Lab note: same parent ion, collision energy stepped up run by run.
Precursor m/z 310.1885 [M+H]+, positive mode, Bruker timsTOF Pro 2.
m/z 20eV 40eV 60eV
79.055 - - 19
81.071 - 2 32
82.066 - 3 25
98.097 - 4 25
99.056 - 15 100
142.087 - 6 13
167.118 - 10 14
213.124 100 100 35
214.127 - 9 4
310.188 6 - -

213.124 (C10H17N2O3+) rules the low-energy spectrum, and 99.056 (C4H7N2O+) rules the high-energy one.
{"fragments": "213.124 C10H17N2O3+; 167.118 C9H15N2O+; 142.087 C7H12NO2+; 99.056 C4H7N2O+; 98.097 C6H12N+; 82.066 C5H8N+; 81.071 C6H9+; 79.055 C6H7+", "formula": "C14H23N5O3", "smiles": "CCc1nncn1CCNC(=O)N1CCC(C)(C(=O)O)CC1"}
